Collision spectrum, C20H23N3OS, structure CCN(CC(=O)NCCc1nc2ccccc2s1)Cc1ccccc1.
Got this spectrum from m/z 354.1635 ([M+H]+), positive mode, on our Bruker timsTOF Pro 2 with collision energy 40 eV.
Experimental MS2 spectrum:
mass       Abund      ion
--------------------------------
91.0545    100        C7H7+
148.1126   17         C10H14N+
162.0378   16         C9H8NS+
